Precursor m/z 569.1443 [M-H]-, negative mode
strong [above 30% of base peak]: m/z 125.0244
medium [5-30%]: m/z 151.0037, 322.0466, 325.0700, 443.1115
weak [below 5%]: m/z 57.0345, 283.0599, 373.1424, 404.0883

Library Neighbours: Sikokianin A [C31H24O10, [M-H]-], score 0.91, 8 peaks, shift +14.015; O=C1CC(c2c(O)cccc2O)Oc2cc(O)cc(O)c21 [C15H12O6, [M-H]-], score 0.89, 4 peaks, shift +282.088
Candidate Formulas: C21H19F5N10O4 (+0.9 ppm), C32H26O10 (-1.8 ppm), C22H35ClF4O6S2 (+2.8 ppm), C21H37Cl2N6O2PS2 (-3.2 ppm); 381 CHNOPSFCl formulas within 5 ppm
Formula: C32H26O10
Np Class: Shikimates and Phenylpropanoids > Flavonoids > Flavanones
Name: (-)-CHAMAEJASMENIN B
Smiles: COc1ccc(C2Oc3cc(O)cc(O)c3C(=O)C2C2C(=O)c3c(O)cc(O)cc3OC2c2ccc(OC)cc2)cc1
Main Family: Thymelaeaceae
Instrument: Orbitrap ID-X
Collision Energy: NCE 30%
